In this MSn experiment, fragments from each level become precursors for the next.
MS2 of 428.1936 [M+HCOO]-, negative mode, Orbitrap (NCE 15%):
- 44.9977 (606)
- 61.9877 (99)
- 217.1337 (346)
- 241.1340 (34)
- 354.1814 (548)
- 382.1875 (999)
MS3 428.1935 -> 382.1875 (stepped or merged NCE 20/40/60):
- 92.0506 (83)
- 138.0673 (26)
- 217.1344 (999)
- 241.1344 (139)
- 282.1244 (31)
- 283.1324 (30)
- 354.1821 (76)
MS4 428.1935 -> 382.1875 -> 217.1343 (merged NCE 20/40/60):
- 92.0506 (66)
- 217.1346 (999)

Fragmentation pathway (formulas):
C21H26N5O5- -(CH2O2)-> C20H24N5O3- -(C7H7N3O2)-> C13H17N2O-
Q: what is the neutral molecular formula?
C20H25N5O3
What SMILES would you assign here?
O=C(Nc1ccc(C(=O)N2CCCCCC2)cc1)c1cn(C2CCOC2)nn1
